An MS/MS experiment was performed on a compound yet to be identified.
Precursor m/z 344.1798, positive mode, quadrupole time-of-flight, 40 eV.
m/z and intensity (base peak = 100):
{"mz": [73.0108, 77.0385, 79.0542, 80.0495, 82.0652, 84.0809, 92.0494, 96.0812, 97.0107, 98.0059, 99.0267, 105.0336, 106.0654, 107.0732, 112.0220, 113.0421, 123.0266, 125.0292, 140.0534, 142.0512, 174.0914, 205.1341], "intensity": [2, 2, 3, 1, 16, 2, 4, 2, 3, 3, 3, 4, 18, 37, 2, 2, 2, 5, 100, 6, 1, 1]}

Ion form [M+H]+; neutral M computed as 344.1798 - 1.0073 = 343.1725.
42 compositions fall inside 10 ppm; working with C19H25N3OS (+2.0 ppm; RDBE 9).
Candidate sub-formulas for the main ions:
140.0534 C7H10NS+, loss of C12H16N2O
125.0292 C6H7NS+, loss of C13H19N2O
107.0732 C7H9N+, loss of C12H17N2OS
106.0654 C7H8N+, loss of C12H18N2OS
82.0652 C5H8N+, loss of C14H18N2OS
We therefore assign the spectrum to s1c(CN2CCC(NC(=O)c3ccccc3)CC2)cnc1C(C)C, a compound of formula C19H25N3OS.
